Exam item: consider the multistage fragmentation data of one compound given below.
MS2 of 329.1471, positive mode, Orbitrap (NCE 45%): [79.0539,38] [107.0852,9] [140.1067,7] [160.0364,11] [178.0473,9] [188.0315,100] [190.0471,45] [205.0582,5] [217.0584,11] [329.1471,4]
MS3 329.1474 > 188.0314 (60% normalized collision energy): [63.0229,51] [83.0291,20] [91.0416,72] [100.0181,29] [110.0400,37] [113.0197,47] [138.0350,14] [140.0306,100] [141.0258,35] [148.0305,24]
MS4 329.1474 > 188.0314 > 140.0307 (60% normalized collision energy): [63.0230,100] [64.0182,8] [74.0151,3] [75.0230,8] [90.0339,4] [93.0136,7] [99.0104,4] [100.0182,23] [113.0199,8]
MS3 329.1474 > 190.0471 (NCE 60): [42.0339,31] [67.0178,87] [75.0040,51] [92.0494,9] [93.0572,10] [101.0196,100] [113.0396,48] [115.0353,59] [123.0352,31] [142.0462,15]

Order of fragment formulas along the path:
C16H20F3N2O2+ -(C8H15NO)-> C8H5F3NO+ -(CHFO)-> C7H4F2N+
C16H20F3N2O2+ -(C8H13NO)-> C8H7F3NO+
1. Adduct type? [M+H]+
2. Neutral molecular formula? C16H19F3N2O2
3. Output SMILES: Cc1nc(C(F)(F)F)ccc1C(=O)N1CCC(O)C12CCCC2
